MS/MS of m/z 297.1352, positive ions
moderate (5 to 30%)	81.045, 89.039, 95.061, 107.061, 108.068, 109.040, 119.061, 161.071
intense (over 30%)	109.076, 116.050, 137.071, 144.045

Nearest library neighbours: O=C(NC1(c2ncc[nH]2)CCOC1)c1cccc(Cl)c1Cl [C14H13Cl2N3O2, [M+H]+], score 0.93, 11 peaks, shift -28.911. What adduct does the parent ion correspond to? [M+H]+. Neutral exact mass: 296.1273. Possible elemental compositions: C16H16N4O2 (+2.0 ppm), C9H13FN10O (+7.2 ppm), C9H21FN6S2 (+8.8 ppm); 28 CHNOPSFCl formulas within 10 ppm. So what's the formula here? C16H16N4O2. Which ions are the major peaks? 144.045 C9H6NO+, 137.071 C7H9N2O+, 109.076 C6H9N2+. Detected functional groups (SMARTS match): amide, nitrile, benzene ring, imidazole. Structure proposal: Cc1cc(C#N)ccc1C(=O)NC1(c2ncc[nH]2)CCOC1. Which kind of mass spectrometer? Bruker timsTOF Pro 2. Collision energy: 40 eV. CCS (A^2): 175.3.
